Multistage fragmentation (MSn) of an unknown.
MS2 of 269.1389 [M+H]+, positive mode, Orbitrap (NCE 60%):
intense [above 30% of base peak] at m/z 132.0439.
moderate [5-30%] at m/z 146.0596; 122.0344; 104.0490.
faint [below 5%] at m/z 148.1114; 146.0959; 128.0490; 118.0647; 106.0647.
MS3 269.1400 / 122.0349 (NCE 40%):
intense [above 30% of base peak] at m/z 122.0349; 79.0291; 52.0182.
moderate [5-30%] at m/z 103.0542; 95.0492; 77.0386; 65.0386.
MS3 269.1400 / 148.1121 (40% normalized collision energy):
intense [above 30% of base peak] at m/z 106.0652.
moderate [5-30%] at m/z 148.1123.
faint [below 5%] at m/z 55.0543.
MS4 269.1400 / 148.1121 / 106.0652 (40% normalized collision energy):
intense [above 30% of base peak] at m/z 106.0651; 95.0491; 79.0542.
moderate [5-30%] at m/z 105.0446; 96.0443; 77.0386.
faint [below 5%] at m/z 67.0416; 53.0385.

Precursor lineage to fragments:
C15H17N4O+, minus C10H13N gives C5H4N3O+
C15H17N4O+, minus C5H3N3O gives C10H14N+, minus C3H6 gives C7H8N+
Q: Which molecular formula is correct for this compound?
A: C15H16N4O
Q: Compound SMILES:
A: O=C(Nc1cccnn1)N1CCCCc2ccccc21
